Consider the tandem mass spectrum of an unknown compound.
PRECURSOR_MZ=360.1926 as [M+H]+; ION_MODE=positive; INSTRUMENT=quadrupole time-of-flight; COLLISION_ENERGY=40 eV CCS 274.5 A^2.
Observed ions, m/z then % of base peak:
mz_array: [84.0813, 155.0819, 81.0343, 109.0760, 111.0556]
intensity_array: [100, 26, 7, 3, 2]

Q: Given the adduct [M+H]+, what is the neutral mass? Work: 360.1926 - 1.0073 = 359.1853 Da.
Formula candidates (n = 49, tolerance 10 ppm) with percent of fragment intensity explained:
C12H25N9O2S +0.4 ppm, 100%
C16H26FN3O5 -0.9 ppm, 100%
C19H25N3O4 +2.3 ppm, 100%
C17H30NO5P -2.3 ppm, 100%
Parsimony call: C19H25N3O4 (+2.3 ppm, RDBE 9) beats C12H25N9O2S, which covers the fragments equally but needs more heteroatom kinds.
Identify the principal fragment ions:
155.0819 C7H11N2O2+, loss of C12H15NO2
109.0760 C6H9N2+, loss of C13H17NO4
84.0813 C5H10N+, loss of C14H16N2O4; tetrahydropyridinium (piperidine type)
81.0343 C5H5O+, loss of C14H21N3O3
Correct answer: O=C(CCc1ccco1)N1CCCCC1c1nnc(C2CCOCC2)o1 with formula C19H25N3O4
